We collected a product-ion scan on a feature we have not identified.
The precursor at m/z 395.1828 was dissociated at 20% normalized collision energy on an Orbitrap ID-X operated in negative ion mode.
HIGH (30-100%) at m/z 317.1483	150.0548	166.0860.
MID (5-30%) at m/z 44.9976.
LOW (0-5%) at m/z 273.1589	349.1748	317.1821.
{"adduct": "[M+HCOO]-", "neutral_mass": "350.1842", "precursor_ion": "C19H27N2O7-", "fragments": "44.9976 CHO2-", "formula": "C18H26N2O5", "rdbe": "7", "groups": "ester; amide; methoxy; benzene ring", "smiles": "COC(=O)C(CC(C)C)NC(=O)CCNC(=O)c1cccc(OC)c1", "name": "methyl N-)(3-methoxyphenyl)carbonyl(-beta-alanylleucinate"}
